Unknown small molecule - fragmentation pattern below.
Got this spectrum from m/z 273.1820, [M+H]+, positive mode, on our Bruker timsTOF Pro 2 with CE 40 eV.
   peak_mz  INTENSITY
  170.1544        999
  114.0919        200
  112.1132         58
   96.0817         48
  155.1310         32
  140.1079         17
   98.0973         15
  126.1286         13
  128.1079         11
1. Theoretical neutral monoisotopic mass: 272.1736
2. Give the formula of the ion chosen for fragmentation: C13H25N2O4+
3. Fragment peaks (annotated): 170.1544 C10H20NO+, 155.1310 C9H17NO+, 114.0919 C6H12NO+, 112.1132 C7H14N+, 96.0817 C6H10N+
4. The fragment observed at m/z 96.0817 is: C6H10N+
5. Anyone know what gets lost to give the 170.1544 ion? C3H5NO3
6. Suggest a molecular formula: C13H24N2O4
7. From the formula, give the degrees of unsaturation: 3
8. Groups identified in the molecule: carboxylic acid, amide, tertiary amine, morpholine
9. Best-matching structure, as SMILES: CC1CN(C(C(=O)NCC(=O)O)C(C)C)CC(C)O1
